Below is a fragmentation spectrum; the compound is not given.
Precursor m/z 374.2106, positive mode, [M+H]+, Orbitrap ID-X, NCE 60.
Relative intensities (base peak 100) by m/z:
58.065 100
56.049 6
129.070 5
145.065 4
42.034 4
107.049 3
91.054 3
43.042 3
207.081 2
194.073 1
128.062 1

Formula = C25H27NO2
Smiles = C(=C(CC)c1ccccc1)(c1ccc(O)cc1)c1ccc(OCCNC)cc1
Name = Endoxifen
Reported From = Homo sapiens
